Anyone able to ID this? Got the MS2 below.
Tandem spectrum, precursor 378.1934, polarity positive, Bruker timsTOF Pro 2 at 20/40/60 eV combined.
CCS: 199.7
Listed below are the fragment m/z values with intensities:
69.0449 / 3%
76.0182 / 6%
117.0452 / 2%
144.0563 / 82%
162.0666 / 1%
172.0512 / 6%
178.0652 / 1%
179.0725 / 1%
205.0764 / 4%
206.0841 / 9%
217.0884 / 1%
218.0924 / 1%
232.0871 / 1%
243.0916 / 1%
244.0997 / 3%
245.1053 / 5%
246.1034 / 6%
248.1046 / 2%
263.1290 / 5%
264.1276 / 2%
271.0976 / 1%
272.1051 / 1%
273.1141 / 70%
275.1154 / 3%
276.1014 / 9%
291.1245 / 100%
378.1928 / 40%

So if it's [M+H]+, the molecule itself is 378.1934 - 1.0073 = 377.1861 Da.
Entry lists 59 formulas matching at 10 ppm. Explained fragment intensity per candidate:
C21H23N5O2 +2.5 ppm, 96%
C13H27N7O4S +4.2 ppm, 70%
C16H24ClN9 +4.8 ppm, 65%
The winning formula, C21H23N5O2, shows a +2.5 ppm deviation and RDBE 13.
Key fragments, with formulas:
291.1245 C17H15N4O+, loss of morpholine (C4H9NO)
273.1141 C17H13N4+, loss of C4H11NO2
206.0841 C14H10N2+, loss of C7H14N3O2
172.0512 C9H6N3O+, loss of C12H18N2O
144.0563 C8H6N3+, loss of C13H18N2O2
Likely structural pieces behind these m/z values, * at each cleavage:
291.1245 *Cc1ccc(C)c(NC(=O)c2cc(-n3cccn3)ccn2)c1
172.0512 *C(=O)c1cc(-n2cccn2)ccn1
144.0563 *c1cc(-n2cccn2)ccn1
Final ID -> Cc1ccc(CN2CCOCC2)cc1NC(=O)c1cc(-n2cccn2)ccn1 | C21H23N5O2
